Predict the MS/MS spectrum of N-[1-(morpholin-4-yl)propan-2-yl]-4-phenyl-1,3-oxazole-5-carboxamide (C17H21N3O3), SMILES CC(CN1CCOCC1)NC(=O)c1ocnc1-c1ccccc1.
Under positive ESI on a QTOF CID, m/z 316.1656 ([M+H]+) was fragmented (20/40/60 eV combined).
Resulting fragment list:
(229.098, 100) <C13H13N2O2+>
(316.166, 67) <C17H22N3O3+>
(172.040, 53) <C10H6NO2+>
(89.039, 46)
(116.050, 42) <C8H6N+>
(144.045, 22) <C9H6NO+>
(117.034, 16)
(128.107, 15) <C7H14NO+>
